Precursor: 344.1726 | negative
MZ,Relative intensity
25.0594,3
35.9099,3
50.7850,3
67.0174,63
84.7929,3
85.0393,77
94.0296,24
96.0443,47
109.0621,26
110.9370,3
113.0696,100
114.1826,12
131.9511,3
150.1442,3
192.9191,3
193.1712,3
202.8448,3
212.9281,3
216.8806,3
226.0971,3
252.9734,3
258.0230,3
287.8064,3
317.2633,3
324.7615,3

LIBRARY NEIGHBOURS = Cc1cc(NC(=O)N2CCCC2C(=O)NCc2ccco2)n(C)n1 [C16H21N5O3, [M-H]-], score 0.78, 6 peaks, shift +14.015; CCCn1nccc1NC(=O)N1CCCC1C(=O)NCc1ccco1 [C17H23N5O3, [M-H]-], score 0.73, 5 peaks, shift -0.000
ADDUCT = [M-H]-
FORMULA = C17H23N5O3
SMILES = CCc1cc(NC(=O)N2CCCC2C(=O)NCc2ccco2)n(C)n1
INSTRUMENT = Bruker timsTOF Pro 2
COLLISION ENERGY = 60 eV
CCS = 194.0
